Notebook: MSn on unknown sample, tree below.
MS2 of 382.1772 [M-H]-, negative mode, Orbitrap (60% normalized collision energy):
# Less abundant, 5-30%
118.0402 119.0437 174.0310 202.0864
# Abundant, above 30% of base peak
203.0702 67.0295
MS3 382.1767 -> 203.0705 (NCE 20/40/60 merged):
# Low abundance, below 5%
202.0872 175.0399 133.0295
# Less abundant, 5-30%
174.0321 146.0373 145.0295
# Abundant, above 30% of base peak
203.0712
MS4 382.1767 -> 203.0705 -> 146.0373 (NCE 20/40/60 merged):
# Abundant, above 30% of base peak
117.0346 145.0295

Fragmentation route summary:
C21H24N3O4- -(C9H13N3O)-> C12H11O3- -(C3H5O)-> C9H6O2-
formula: C21H25N3O4
smiles: CCCc1cc(=O)oc2cc(OC(C)C(=O)NCCCn3ccnc3)ccc12
